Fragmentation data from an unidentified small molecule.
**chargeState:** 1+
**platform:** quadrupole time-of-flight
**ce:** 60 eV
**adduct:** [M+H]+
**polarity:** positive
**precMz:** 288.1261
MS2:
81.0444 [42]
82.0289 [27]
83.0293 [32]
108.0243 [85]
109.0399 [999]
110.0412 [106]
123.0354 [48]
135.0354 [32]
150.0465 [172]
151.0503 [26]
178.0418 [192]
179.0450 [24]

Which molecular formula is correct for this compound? C14H14FN5O
Inferred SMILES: CCn1c(NC(=O)c2ccnn2C)nc2cc(F)ccc21
